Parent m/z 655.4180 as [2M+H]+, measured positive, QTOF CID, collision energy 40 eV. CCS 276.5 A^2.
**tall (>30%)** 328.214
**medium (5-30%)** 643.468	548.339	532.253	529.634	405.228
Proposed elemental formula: C18H25N5O
